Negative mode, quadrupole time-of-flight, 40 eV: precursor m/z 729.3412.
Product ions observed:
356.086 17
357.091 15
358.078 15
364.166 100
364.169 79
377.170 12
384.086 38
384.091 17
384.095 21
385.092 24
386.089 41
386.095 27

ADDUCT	[2M-H]-
FORMULA	C21H23N3O3
PRECURSOR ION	C42H45N6O6-
